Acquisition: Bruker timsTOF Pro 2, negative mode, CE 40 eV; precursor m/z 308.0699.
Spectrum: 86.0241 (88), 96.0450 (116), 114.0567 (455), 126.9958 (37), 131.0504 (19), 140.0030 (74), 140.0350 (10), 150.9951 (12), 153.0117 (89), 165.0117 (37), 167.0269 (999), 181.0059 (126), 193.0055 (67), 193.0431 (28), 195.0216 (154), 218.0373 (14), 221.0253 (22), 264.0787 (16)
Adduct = [M-H]-
Neutral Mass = 309.0768
Formula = C15H16ClNO4
Rdbe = 8
Smiles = O=C(NC1(C(=O)O)CCC1)C1COc2ccc(Cl)cc2C1
